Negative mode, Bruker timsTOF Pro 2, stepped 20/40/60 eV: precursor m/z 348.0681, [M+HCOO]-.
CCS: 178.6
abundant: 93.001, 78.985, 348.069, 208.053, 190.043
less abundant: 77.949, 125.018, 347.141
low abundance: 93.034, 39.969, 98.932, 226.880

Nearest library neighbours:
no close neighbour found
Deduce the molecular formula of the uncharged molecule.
C13H18ClNO3S
Which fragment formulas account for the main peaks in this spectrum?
208.053 C11H11ClNO-; 93.001 C2H5O2S-; 78.985 CH3O2S-
Which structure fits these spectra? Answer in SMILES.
CC(Cc1ccc(Cl)cc1)NC1CS(=O)(=O)CC1O
